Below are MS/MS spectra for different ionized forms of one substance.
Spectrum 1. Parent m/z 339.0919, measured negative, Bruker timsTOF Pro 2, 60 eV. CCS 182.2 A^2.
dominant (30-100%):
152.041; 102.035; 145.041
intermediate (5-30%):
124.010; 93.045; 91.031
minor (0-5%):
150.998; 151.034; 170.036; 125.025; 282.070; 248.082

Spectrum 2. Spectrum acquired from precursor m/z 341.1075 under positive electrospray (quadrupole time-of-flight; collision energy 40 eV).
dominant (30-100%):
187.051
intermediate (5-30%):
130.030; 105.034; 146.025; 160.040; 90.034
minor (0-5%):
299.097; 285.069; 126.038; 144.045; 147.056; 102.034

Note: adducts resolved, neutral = 340.0992 from 339.0919 as [M-H]-; 340.1002 from 341.1075 as [M+H]+.
FORMULA: C17H16N4O2S
FRAGMENTS: from the [M-H]- precursor, 152.041 C7H8N2S-, 150.998 C6H3N2OS-, 145.041 C8H5N2O-, 124.010 C5H4N2S-, 102.035 C7H4N-
NAME: 2-(5-methyl-1,3,4-oxadiazol-2-yl)-N-(4,5,6,7-tetrahydro-1,3-benzothiazol-2-yl)benzamide
SMILES: Cc1nnc(-c2ccccc2C(=O)Nc2nc3c(s2)CCCC3)o1
